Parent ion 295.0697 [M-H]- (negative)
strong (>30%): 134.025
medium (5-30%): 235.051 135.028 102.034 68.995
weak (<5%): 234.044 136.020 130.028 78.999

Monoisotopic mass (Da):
296.0773
Formulas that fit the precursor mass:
C14H11F3N2O2 (-1.0 ppm), C11H20O5S2 (+5.9 ppm), C20H9FN2 (+6.8 ppm), C12H10F6N2 (+7.3 ppm), C13H19Cl2FO2 (+8.0 ppm); 52 CHNOPSFCl formulas within 10 ppm
Determine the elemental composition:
C14H11F3N2O2
Fragmentation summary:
134.025 C7H4NO2-, 102.034 C7H4N-, 68.995 CF3-
Any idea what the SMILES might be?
c1cc(C(=O)Nc2ccccc2OCC(F)(F)F)ccn1
Instrument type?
Bruker timsTOF Pro 2
CE:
40 eV
Collision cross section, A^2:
170.8
